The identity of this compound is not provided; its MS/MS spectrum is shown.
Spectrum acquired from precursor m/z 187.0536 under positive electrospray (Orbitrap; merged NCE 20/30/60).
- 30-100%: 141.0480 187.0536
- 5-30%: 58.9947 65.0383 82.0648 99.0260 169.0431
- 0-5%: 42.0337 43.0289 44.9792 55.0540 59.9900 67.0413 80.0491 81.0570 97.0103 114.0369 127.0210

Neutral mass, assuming [M+H]+: 187.0536 - 1.0073 = 186.0463 Da.
Formula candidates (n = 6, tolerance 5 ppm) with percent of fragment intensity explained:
C7H10N2O2S +0.1 ppm, 100%
C5H4F2N6 -1.2 ppm, 15%
C6H12ClFO3 +2.3 ppm, 52%
C5H12FO4P +3.2 ppm, 55%
m/z 114.0369 fits C7H10N2O2S (as C5H8NS+) and rules out C5H12FO4P.
Assigned: C7H10N2O2S; ppm error +0.1; rings + double bonds 4.
Explaining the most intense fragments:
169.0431 C7H9N2OS+, loss of water (H2O)
141.0480 C6H9N2S+, loss of formic acid (or H2O + CO) (CH2O2)
114.0369 C5H8NS+, loss of C2H3NO2
Structure: CC(C)c1sc(N)nc1C(=O)O (C7H10N2O2S).
